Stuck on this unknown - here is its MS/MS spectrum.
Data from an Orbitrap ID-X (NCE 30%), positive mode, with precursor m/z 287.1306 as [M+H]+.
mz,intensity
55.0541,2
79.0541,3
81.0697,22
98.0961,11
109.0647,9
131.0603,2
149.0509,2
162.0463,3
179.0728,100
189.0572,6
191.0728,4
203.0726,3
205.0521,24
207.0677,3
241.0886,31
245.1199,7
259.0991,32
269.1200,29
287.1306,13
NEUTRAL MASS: 286.1230
FRAGMENTS: 269.1200 C15H14FN4+; 259.0991 C13H12FN4O+; 241.0886 C13H10FN4+; 205.0521 C9H6FN4O+; 179.0728 C8H8FN4+; 109.0647 C7H9O+; 98.0961 C6H12N+; 81.0697 C6H9+
FORMULA: C15H15FN4O
RDBE: 10
SMILES: O=C(Nc1ccn(-c2ncccc2F)n1)C1CC12CCC2
NAME: N-[1-(3-fluoropyridin-2-yl)-1H-pyrazol-3-yl]spiro[2.3]hexane-1-carboxamide
